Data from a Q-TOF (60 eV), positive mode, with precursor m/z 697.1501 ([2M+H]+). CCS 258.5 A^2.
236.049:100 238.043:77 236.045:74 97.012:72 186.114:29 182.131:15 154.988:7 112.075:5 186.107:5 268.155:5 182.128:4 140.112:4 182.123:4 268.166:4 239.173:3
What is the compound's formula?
C17H17ClN2O2S
What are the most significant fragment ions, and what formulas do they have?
97.012 C5H5S+
What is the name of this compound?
2-chloro-5-(2-methylcyclopropaneamido)-N-[(thiophen-2-yl)methyl]benzamide
Structure, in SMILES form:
CC1CC1C(=O)Nc1ccc(Cl)c(C(=O)NCc2cccs2)c1
